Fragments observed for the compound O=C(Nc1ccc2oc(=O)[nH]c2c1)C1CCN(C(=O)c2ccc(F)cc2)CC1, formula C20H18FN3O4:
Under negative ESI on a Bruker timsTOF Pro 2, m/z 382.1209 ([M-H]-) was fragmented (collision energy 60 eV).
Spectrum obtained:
strong (>30%): 148.028 [C7H4N2O2-] 149.035 [C7H5N2O2-]
medium (5-30%): 175.015 [C8H3N2O3-] 134.025 [C7H4NO2-] 121.041 [C6H5N2O-]
weak (<5%): 258.086 120.033 [C6H4N2O-] 382.122 [C20H17FN3O4-]
